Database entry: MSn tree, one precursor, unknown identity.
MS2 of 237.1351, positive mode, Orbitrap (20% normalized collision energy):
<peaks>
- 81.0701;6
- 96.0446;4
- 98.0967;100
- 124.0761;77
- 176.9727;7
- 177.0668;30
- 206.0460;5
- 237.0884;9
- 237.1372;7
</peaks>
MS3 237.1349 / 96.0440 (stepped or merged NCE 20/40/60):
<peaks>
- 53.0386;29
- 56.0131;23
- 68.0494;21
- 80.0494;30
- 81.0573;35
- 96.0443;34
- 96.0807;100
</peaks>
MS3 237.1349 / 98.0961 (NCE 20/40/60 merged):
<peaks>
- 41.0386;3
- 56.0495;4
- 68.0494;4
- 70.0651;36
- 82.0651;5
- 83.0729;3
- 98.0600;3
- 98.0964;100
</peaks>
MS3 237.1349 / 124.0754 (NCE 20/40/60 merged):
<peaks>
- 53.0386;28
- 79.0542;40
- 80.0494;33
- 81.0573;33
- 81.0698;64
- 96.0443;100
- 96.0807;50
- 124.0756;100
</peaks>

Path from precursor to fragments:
C11H17N4O2+, minus C6H11N3O gives C5H6NO+
C11H17N4O2+, minus C5H5N3O2 gives C6H12N+
C11H17N4O2+, minus C4H7N3O gives C7H10NO+
1. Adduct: [M+H-H2O]+
2. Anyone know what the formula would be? C11H18N4O3
3. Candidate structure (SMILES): OC1(C)CCCN(C(=O)NCc2noc(C)n2)C1
